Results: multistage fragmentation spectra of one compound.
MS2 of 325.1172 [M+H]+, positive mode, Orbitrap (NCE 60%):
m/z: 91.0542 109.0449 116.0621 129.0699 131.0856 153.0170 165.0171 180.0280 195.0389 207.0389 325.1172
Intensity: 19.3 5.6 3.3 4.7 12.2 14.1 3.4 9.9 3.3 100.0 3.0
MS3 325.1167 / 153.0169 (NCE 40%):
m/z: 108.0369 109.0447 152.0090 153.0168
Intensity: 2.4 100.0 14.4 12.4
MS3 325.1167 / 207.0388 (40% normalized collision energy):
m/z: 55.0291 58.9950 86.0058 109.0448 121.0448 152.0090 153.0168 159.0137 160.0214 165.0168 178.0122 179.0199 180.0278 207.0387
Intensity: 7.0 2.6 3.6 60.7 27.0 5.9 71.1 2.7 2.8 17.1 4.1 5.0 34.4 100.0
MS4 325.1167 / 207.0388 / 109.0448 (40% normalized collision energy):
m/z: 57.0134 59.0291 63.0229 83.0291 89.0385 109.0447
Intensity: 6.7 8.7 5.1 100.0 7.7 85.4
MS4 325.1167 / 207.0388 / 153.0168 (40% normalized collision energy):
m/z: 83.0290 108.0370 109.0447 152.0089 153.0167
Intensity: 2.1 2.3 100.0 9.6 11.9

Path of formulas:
C19H18FN2S+, minus C9H10 gives C10H8FN2S+, minus C2H2N2 gives C8H6FS+
State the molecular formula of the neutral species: C19H17FN2S
Report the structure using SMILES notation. Fc1ccc(-c2csc(N3CCC(c4ccccc4)C3)n2)cc1
